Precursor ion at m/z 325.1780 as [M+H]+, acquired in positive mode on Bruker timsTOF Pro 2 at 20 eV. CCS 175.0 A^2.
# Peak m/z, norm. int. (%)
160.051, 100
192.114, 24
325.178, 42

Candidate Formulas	C14H29FN2OS2 (+0.6 ppm), C17H20N6O (+2.7 ppm), C19H26F2S (-5.0 ppm), C14H26F2N2O2S (+7.5 ppm), C14H24N6OS (-7.7 ppm); 35 CHNOPSFCl formulas within 10 ppm
Formula	C17H20N6O
Precursor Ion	C17H21N6O+
Fragments	192.114 C10H14N3O+, 160.051 C8H6N3O+
Smiles	Cc1cc(C2CCCN(C(=O)c3c(C)nn4cccnc34)C2)n[nH]1
Name	3-(5-methyl-1H-pyrazol-3-yl)-1-{2-methylpyrazolo[1,5-a]pyrimidine-3-carbonyl}piperidine
